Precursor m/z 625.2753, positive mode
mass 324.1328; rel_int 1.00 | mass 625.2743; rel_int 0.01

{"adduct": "[2M+Na]+", "formula": "C16H19N3O3", "precursor_ion": "C32H38N6NaO6+", "fragments": "324.1328 C16H19N3NaO3+", "instrument": "Bruker timsTOF Pro 2", "collision_energy": "stepped 20/40/60 eV", "ccs": "244.8"}
